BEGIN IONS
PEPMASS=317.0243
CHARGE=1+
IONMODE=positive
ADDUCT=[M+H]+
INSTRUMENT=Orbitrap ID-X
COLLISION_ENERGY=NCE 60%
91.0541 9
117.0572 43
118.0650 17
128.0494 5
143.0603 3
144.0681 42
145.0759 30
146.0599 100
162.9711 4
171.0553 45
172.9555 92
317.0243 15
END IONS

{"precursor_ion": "C16H11Cl2N2O+", "fragments": "172.9555 C7H3Cl2O+; 171.0553 C10H7N2O+; 144.0681 C9H8N2+", "formula": "C16H10Cl2N2O", "smiles": "O=C(Nc1cnc2ccccc2c1)c1ccc(Cl)c(Cl)c1"}
